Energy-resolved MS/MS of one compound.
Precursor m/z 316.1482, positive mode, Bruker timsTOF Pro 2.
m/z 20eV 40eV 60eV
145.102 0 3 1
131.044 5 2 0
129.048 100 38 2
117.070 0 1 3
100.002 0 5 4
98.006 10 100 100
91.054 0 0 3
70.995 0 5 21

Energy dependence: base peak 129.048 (C5H9N2S+) at low CE -> 98.006 (C4H4NS+) at high CE.
Which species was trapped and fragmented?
[M+H]+
Which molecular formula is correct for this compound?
C17H21N3OS
Name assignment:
3-methyl-1-[(1,2,3,4-tetrahydronaphthalen-1-yl)methyl]-3-[(1,3-thiazol-4-yl)methyl]urea
Give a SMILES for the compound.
CN(Cc1cscn1)C(=O)NCC1CCCc2ccccc21
